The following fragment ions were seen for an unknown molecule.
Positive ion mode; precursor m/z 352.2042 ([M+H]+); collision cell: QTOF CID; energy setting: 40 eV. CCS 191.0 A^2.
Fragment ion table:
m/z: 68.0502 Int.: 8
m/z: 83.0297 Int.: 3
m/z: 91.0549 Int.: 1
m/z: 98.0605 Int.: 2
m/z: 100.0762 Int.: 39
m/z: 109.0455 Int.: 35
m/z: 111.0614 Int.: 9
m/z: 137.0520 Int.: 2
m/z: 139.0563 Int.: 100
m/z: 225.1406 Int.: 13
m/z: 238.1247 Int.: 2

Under [M+H]+, neutral M equals 352.2042 - 1.0073 = 351.1969 Da.
Entry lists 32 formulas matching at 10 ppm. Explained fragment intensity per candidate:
C15H27F2N3O4 -0.1 ppm, 100%
C18H26FN3O3 +3.1 ppm, 100%
C12H27FN7O2P +6.1 ppm, 100%
C13H24F3N7O -7.2 ppm, 100%
C11H23F2N9O2 +7.5 ppm, 100%
While C18H26FN3O3 and C15H27F2N3O4 explain an equal share of the peaks, the assignment goes to C18H26FN3O3 (+3.1 ppm, RDBE 7).
Diagnostic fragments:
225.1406 C12H18FN2O+, loss of C6H9NO2
139.0563 C8H8FO+, loss of C10H19N3O2
111.0614 C7H8F+, loss of C11H19N3O3
109.0455 C7H6F+, loss of C11H21N3O3; fluorobenzyl
100.0762 C5H10NO+, loss of C13H17FN2O2
68.0502 C4H6N+, loss of C14H21FN2O3
Which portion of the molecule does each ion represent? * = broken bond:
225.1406 *N1CCN(Cc2cc(F)ccc2OC)CC1
139.0563 *Cc1cc(F)ccc1OC
111.0614 *Cc1cc(F)ccc1*
109.0455 *Cc1cc(F)ccc1*
Identified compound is 1-[(5-fluoro-2-methoxyphenyl)methyl]-4-[(2R,4S)-4-methoxypyrrolidine-2-carbonyl]piperazine; C18H26FN3O3; c1(OC)ccc(F)cc1CN1CCN(C(=O)C2CC(OC)CN2)CC1
Stereochemistry: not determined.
